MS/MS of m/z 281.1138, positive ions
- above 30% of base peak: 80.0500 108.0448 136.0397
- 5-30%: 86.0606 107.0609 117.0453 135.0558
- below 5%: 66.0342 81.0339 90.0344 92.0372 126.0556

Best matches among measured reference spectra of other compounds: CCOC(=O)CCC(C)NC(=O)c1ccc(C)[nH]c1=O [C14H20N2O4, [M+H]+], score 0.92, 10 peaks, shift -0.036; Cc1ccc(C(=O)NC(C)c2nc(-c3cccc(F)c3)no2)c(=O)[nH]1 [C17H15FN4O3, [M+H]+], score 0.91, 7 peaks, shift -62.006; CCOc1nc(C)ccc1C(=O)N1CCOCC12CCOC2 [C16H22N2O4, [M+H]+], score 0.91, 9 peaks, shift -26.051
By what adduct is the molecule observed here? [M+H]+
What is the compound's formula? C13H16N2O5
Annotation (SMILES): Cc1ccc(C(=O)N2CCOCC2CC(=O)O)c(=O)[nH]1
MS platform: Bruker timsTOF Pro 2
Collision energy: 60 eV
Collision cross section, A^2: 160.2
